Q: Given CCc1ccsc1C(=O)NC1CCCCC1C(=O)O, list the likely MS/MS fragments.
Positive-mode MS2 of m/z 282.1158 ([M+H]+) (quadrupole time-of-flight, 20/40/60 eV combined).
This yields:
67.055 (3)(C5H7+) 77.039 (8)(C6H5+) 79.055 (3)(C6H7+) 81.070 (6)(C6H9+) 97.011 (8)(C5H5S+) 109.066 (9)(C7H9O+) 111.027 (15)(C6H7S+) 121.011 (3)(C7H5S+) 126.092 (7)(C7H12NO+) 139.022 (100)(C7H7OS+) 141.019 (6) 264.106 (20)(C14H18NO2S+)
CCS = 161.8
